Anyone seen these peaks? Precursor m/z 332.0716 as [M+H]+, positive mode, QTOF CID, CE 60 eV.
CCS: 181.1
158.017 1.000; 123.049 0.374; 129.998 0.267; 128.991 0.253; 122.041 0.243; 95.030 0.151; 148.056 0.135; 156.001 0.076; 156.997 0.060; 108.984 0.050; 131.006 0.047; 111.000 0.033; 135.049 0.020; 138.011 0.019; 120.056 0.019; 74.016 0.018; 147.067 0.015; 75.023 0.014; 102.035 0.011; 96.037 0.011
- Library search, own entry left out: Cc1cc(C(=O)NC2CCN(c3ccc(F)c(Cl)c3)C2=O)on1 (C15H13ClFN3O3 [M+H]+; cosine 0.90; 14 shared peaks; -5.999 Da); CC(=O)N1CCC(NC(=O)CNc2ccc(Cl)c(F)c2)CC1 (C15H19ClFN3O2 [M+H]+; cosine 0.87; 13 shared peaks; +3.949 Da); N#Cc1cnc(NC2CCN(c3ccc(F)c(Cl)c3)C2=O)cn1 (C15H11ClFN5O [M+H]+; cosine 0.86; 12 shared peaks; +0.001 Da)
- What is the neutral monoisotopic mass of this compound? 331.0636
- Possible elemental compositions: C15H11ClFN5O (+2.1 ppm), C9H12F3N3O7 (+4.8 ppm), C15H13N3O4S (+5.0 ppm), C11H15FN5O2PS (-7.5 ppm), C15H16F3NS2 (-10.0 ppm); 76 CHNOPSFCl formulas within 10 ppm
- Chemical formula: C15H11ClFN5O
- Give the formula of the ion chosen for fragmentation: C15H12ClFN5O+
- Main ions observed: 158.017 C7H6ClFN+; 156.001 C7H4ClFN+; 148.056 C9H7FN+; 129.998 C6H4ClF+; 128.991 C6H3ClF+; 123.049 C7H6FN+; 122.041 C7H5FN+; 95.030 C6H4F+
- Substructure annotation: lactam; nitrile; benzene ring; aryl fluoride; aryl chloride
- Give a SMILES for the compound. Clc1ccc(N2CCC(Nc3cnc(C#N)cn3)C2=O)cc1F
- Name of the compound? 5-{[1-(4-chloro-3-fluorophenyl)-2-oxopyrrolidin-3-yl]amino}pyrazine-2-carbonitrile
